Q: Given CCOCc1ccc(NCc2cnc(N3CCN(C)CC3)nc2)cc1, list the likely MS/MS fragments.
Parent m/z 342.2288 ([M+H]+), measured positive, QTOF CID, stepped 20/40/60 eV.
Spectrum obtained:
(107.061,9)
(134.072,30)
(135.079,44)
(191.130,100)
(285.171,14)
(296.187,8)
(342.229,20)
